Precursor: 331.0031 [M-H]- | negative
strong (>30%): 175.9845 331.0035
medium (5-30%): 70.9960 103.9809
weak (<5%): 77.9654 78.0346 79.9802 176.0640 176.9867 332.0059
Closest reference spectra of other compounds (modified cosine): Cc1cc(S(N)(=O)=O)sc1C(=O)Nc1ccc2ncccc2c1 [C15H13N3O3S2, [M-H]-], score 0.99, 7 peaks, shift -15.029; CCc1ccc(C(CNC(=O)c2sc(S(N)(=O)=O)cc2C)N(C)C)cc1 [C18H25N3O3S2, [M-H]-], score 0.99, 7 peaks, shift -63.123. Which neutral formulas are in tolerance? C10H4F4N6OS (+0.1 ppm), C12H2F2N6O4 (-0.5 ppm), C12H10F2N2O3S2 (+0.9 ppm), C15HF5N4 (-5.3 ppm), C10H4N8O4S (+8.3 ppm); 121 CHNOPSFCl formulas within 10 ppm. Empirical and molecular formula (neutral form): C12H10F2N2O3S2. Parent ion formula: C12H9F2N2O3S2-. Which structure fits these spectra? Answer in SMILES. Cc1cc(S(N)(=O)=O)sc1C(=O)Nc1ccc(F)c(F)c1. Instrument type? Bruker timsTOF Pro 2. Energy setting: stepped 20/40/60 eV. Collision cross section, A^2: 168.7.
